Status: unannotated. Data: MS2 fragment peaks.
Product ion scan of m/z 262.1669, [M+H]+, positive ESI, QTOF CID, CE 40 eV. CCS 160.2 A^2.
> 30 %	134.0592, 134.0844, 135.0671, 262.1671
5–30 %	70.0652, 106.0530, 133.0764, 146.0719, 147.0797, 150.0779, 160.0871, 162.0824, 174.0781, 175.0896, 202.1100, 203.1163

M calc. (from [M+H]+): 262.1669 - 1.0073 = 261.1596 Da
10 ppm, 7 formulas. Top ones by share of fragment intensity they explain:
C10H20FN5O2 -1.8 ppm, 32%
C13H19N5O +2.5 ppm, 91%
C11H24N3O2P -3.8 ppm, 32%
C12H24ClN3O -4.5 ppm, 21%
Fragment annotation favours C13H19N5O, with a +2.5 ppm error and RDBE of 7.
Breaking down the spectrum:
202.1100 C10H12N5+, loss of C3H8O
174.0781 C8H8N5+, loss of C5H12O
150.0779 C6H8N5+, loss of C7H12O
135.0671 C6H7N4+, loss of C7H13NO
70.0652 C4H8N+, loss of C9H12N4O; pyrrolinium (proline/pyrrolidine immonium)
Likely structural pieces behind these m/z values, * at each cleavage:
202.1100 *C1CCCN1c1ccc2nc(C)nn2n1
174.0781 *CCN(*)c1ccc2nc(C)nn2n1
150.0779 *N(*)c1ccc2nc(C)nn2n1
135.0671 *c1ccc2nc(C)nn2n1
Match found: C13H19N5O / OC(C)(C)C1CCCN1c1ccc2nc(C)nn2n1
